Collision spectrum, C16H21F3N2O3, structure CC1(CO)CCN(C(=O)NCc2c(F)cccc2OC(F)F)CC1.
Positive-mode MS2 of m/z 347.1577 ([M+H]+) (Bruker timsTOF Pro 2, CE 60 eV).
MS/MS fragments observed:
Intense (30-100%): 125.040 [C7H6FO+] 127.036 [C7H5F2+]
Moderate (5-30%): 67.055 [C5H7+] 70.065 [C4H8N+] 77.039 [C6H5+] 83.086 [C6H11+] 84.081 [C5H10N+] 95.086 [C7H11+] 96.081 [C6H10N+] 97.045 [C6H6F+] 101.020 107.029 [C7H4F+] 109.045 [C7H6F+] 112.112 [C7H14N+] 114.056 130.123 [C7H16NO+] 175.037 [C8H6F3O+]
Faint (0-5%): 79.055 [C6H7+] 81.070 [C6H9+] 93.070 [C7H9+]
